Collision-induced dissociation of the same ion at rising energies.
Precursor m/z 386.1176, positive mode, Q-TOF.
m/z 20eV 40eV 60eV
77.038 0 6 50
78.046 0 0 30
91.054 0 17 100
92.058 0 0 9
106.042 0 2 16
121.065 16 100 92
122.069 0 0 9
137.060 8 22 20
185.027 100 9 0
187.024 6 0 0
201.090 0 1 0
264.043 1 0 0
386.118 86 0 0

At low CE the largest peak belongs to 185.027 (C8H9O3S+); by high CE, 91.054 (C7H7+) is largest.
1. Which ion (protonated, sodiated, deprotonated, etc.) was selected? [M+H]+
2. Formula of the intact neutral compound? C19H19N3O4S
3. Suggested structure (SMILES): c1(C)cc(OC)ccc1S(=O)(=O)Nc1nnc(-c2ccc3c(c2)CCC3)o1
